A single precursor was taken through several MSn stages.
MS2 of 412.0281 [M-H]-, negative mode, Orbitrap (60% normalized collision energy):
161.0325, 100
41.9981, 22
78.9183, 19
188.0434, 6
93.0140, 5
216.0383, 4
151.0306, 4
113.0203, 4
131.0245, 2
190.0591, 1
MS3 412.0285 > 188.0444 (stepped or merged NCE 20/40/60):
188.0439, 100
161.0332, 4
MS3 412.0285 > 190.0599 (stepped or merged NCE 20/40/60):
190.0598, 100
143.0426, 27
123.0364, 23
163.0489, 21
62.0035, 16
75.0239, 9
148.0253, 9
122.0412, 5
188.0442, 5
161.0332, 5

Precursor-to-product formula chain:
C17H14BrF3N3O- -(C10H9BrO)-> C7H5F3N3-
C17H14BrF3N3O- -(C10H7BrO)-> C7H7F3N3-
{"formula": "C17H15BrF3N3O", "name": "5-[1-(4-bromophenyl)cyclopropanecarbonyl]-3-(trifluoromethyl)-1H,4H,5H,6H,7H-pyrazolo[4,3-c]pyridine", "smiles": "O=C(N1CCc2[nH]nc(C(F)(F)F)c2C1)C1(c2ccc(Br)cc2)CC1"}
